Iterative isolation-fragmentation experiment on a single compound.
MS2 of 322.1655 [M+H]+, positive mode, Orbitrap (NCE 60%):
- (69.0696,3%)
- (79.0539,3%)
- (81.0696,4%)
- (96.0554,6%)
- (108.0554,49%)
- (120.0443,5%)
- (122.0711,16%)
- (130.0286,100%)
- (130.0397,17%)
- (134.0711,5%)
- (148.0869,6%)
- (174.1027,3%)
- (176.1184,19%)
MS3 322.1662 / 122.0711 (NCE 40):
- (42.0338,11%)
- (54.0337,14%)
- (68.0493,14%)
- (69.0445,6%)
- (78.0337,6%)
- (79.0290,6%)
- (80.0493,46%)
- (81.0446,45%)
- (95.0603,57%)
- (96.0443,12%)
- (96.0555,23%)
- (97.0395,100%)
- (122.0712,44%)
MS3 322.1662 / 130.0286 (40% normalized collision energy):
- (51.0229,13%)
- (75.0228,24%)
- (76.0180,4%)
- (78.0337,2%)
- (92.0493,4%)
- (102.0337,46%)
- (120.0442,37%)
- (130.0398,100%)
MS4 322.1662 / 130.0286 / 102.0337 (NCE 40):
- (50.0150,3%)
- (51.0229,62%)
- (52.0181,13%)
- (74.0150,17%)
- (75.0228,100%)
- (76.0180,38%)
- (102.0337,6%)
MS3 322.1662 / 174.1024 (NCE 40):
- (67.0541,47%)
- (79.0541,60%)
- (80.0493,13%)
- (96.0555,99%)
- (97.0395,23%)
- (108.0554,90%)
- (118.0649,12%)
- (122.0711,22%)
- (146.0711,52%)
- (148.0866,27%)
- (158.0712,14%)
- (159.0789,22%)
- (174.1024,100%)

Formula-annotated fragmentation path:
C18H20N5O+, minus C12H12N2O gives C6H8N3+
C18H20N5O+, minus C10H16N4 gives C8H4NO+, minus CO gives C7H4N+
C18H20N5O+, minus C8H8N2O gives C10H12N3+
formula: C18H19N5O
smiles: C(#N)c1ccc(C(=O)NCC2CCN(c3ncccn3)CC2)cc1
